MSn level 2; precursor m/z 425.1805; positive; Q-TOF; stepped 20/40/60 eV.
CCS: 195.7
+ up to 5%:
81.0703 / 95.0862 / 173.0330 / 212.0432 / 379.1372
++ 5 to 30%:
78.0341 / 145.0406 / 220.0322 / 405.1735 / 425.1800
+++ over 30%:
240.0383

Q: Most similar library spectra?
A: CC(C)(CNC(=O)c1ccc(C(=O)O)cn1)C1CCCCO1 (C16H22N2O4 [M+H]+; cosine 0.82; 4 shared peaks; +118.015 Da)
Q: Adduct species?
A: [M+H]+
Q: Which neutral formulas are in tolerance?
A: C20H23F3N4O3 (+2.4 ppm), C15H32ClF2N2O5P (+6.3 ppm), C23H20N8O (-6.6 ppm), C16H19F3N10O (+8.7 ppm); 170 CHNOPSFCl formulas within 10 ppm
Q: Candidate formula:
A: C20H23F3N4O3
Q: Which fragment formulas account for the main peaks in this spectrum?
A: 405.1735 C20H23F2N4O3+; 379.1372 C18H18F3N4O2+; 240.0383 C10H5F3N3O+; 220.0322 C10H4F2N3O+; 78.0341 C5H4N+
Q: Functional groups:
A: ester; amide; pyridine; piperidine; pyrazole; trifluoromethyl
Q: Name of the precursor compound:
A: ethyl 3-{1-[1-(pyridin-2-yl)-5-(trifluoromethyl)-1H-pyrazole-4-carbonyl]piperidin-3-yl}propanoate
Q: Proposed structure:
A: CCOC(=O)CCC1CCCN(C(=O)c2cnn(-c3ccccn3)c2C(F)(F)F)C1
